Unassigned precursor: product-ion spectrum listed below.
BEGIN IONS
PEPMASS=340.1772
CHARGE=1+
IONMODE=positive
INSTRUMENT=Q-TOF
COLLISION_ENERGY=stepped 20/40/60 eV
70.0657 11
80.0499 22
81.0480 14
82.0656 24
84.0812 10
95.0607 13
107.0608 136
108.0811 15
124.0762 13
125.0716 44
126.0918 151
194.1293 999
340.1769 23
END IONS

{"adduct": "[M+H]+", "formula": "C18H21N5O2", "smiles": "CC(c1nc(-c2ccccc2)no1)N1CCOC(Cn2cccn2)C1"}
